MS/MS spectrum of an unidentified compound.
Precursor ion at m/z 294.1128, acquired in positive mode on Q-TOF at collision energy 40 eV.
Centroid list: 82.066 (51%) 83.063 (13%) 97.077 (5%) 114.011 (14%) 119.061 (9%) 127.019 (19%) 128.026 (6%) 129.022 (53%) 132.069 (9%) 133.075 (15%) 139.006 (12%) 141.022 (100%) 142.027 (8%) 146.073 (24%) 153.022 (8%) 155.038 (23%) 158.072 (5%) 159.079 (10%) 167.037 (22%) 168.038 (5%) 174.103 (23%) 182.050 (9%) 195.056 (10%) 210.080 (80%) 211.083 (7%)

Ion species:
[M+H]+
Loss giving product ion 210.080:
C3H4N2O
What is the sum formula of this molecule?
C13H16ClN5O
Rings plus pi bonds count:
8
Any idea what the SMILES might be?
Cc1noc(C2CN(c3ccncc3Cl)CCN2C)n1
